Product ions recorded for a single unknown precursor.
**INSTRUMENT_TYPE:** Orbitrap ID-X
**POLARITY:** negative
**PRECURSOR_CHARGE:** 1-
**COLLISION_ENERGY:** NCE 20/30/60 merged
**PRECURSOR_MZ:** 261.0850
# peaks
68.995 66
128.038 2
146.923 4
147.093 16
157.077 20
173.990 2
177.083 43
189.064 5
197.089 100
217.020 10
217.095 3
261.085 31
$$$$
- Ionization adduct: [M-H]-
- Identify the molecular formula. C11H13F3N2O2
- Give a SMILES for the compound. CCC(C(=O)O)n1nc(C(F)(F)F)c2c1CCC2
